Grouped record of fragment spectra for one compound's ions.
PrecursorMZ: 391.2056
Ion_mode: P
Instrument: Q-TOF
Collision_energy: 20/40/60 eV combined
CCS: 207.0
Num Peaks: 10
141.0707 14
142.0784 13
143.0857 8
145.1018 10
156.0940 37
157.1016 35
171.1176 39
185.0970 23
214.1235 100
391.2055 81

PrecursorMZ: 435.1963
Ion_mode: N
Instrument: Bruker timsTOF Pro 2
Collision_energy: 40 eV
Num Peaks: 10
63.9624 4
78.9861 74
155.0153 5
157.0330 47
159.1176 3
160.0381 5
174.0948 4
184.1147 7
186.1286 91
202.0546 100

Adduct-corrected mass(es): 390.1983 from 391.2056 as [M+H]+; 390.1981 from 435.1963 as [M+HCOO]-.
Question: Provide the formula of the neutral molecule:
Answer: C21H30N2O3S
Question: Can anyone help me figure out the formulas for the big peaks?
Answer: from the [M+H]+ precursor, 214.1235 C14H16NO+, 185.0970 C13H13O+, 171.1176 C13H15+, 157.1016 C12H13+, 156.0940 C12H12+
Question: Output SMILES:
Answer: Cc1cc(C)cc(C2=CCN(C(=O)NC3CCC(S(C)(=O)=O)CC3)CC2)c1
Question: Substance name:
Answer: 4-(3,5-dimethylphenyl)-N-(4-methanesulfonylcyclohexyl)-1,2,3,6-tetrahydropyridine-1-carboxamide
